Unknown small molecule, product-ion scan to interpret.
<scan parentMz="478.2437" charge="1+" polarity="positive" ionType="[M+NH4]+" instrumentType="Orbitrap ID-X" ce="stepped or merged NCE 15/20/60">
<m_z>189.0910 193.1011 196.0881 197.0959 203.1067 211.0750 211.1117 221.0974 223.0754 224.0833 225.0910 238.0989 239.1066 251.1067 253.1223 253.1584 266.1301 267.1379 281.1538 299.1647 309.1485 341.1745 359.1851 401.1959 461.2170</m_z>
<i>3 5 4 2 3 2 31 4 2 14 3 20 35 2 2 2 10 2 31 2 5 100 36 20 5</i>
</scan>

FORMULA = C25H32O8
SMILES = COC(=O)C1(C)CCC(OC(C)=O)C2(C)c3c(O)cc(C(C)C)cc3C(=O)C(OC(C)=O)C12
